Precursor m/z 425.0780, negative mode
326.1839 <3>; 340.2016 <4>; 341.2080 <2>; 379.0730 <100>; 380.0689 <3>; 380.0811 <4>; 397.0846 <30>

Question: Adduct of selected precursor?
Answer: [M+HCOO]-
Question: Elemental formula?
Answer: C17H18Cl2N4O2
Question: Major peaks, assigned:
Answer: 380.0811 C17H18Cl2N4O2-, 379.0730 C17H17Cl2N4O2-
Question: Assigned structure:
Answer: c1(C(=O)NC2CCCN(c3ccc(Cl)cc3Cl)C2)cc2n(n1)CCO2
Question: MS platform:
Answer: Bruker timsTOF Pro 2
Question: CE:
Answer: 20 eV
Question: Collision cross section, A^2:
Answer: 208.2
